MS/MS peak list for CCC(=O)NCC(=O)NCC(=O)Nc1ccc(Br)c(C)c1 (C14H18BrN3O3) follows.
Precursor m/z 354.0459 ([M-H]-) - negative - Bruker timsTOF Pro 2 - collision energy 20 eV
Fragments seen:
dominant: 169.0617, 240.9991, 354.0456
intermediate: 112.0407, 183.9784
minor: 113.0357, 125.0718, 128.0366
CCS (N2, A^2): 182.5
